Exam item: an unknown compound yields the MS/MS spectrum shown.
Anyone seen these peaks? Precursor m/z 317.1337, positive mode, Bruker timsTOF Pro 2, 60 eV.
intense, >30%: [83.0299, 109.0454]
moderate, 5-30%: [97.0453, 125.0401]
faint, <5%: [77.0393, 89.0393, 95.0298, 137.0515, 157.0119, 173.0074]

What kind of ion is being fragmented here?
[M+H]+
What's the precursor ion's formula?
C14H22FN2O3S+
Give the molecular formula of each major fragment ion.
173.0074 C7H6FO2S+, 109.0454 C7H6F+, 97.0453 C6H6F+
Signature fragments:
109.0454 = fluorobenzyl
Q: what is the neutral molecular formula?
C14H21FN2O3S
Output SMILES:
CCC(C)NC(=O)C(C)NS(=O)(=O)c1ccc(C)cc1F
